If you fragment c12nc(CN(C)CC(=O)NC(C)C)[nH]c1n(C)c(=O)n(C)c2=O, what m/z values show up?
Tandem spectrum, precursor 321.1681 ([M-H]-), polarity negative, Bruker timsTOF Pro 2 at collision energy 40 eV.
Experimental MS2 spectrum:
Dominant at m/z 129.1039 [C6H13N2O-]	177.0421 [C7H5N4O2-]	192.0654.
Intermediate at m/z 193.0731 [C8H9N4O2-]	220.0845 [C9H10N5O2-]	222.1003 [C9H12N5O2-]	321.1701 [C14H21N6O3-].
Minor at m/z 136.0510	204.0535 [C8H6N5O2-]	234.0996 [C10H12N5O2-].
